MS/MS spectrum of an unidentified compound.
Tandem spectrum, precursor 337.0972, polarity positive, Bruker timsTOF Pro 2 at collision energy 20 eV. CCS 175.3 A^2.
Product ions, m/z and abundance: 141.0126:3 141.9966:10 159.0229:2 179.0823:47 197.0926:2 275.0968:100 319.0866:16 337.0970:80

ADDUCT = [M+H]+
NEUTRAL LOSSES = H2O (water) to 319.0866
FORMULA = C14H16N4O4S
SMILES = CCc1n[nH]c(=O)c(C(=O)NCc2nc(C(=O)O)cs2)c1CC
